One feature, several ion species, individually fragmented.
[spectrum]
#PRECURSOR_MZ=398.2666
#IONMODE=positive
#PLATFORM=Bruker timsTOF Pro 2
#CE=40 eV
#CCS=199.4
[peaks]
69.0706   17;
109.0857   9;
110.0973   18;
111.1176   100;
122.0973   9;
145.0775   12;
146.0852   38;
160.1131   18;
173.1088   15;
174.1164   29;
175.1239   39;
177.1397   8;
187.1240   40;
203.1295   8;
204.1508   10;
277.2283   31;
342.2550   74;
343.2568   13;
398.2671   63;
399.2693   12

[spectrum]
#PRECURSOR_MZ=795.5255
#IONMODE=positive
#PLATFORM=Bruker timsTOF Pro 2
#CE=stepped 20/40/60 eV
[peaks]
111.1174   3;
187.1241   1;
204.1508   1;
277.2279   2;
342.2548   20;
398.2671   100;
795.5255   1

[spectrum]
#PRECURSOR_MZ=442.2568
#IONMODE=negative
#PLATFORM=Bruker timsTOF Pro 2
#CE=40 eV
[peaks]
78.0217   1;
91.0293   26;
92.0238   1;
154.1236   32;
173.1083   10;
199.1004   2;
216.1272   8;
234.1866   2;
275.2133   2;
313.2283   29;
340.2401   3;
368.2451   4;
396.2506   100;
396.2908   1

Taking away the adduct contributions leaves 397.2593 from 398.2666 as [M+H]+; 397.2591 from 795.5255 as [2M+H]+; 397.2586 from 442.2568 as [M+HCOO]-.
1. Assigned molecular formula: C21H31N7O
2. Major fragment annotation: from the [2M+H]+ precursor, 398.2671 C21H32N7O+; 111.1174 C8H15+
3. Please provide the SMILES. CC1(C(=O)NCC23CCCC2CN(c2ccc4nnnn4n2)C3)CCCCCC1
